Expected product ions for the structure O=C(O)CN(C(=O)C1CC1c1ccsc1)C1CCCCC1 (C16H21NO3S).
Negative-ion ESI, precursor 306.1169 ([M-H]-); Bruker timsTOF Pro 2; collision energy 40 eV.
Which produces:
[149.0063, 100] = C8H5OS-,[123.0278, 77] = C7H7S-,[122.0197, 42] = C7H6S-,[121.0121, 27] = C7H5S-,[151.0222, 17] = C8H7OS-,[82.9957, 14] = C4H3S-,[228.1395, 6],[120.0042, 5] = C7H4S-,[133.0120, 5] = C8H5S-,[180.0488, 5] = C9H10NOS-,[179.0410, 4] = C9H9NOS-,[156.1034, 4] = C8H14NO2-,[145.0535, 4] = C9H7NO-,[163.0225, 4] = C9H7OS-,[125.0074, 3],[164.0302, 3] = C9H8OS-,[165.0249, 3] = C8H7NOS-,[151.0471, 2] = C8H9NS-,[89.0396, 2]
CCS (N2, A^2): 178.1
